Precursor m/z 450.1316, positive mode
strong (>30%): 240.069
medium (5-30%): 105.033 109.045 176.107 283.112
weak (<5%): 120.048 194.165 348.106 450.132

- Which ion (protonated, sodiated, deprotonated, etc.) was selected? [M+H]+
- What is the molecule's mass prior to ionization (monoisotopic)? 449.1243
- Which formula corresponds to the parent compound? C21H24FN3O3S2
- Functional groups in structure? amide; sulfonamide; thioether; benzene ring; aryl fluoride
- Report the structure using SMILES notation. CCN(CC)S(=O)(=O)c1ccc(C(=O)N2CCN=C2SCc2cccc(F)c2)cc1
- Instrument: Orbitrap ID-X
- Energy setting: 30% (normalized)
